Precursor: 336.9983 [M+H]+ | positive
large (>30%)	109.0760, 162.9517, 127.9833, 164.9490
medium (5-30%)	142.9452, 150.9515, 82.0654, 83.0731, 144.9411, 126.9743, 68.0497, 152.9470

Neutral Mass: 335.9902
Formula: C12H11Cl2FN2O2S
Precursor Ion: C12H12Cl2FN2O2S+
Name: 1-(2,4-dichloro-3-fluorobenzenesulfonyl)piperidine-4-carbonitrile
Smiles: N#CC1CCN(S(=O)(=O)c2ccc(Cl)c(F)c2Cl)CC1
Instrument: Bruker timsTOF Pro 2
Collision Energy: 60 eV
Ccs: 166.2
